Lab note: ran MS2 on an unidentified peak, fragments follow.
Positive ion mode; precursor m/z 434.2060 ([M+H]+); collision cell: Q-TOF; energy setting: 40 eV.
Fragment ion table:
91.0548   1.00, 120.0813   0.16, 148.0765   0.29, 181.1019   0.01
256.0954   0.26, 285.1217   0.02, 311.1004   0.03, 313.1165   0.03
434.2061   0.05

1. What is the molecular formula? C23H26F3N3O2
2. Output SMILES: CNC(=O)c1ccc(CN(C)C(=O)C2CN(Cc3ccccc3)CC2C(F)(F)F)cc1
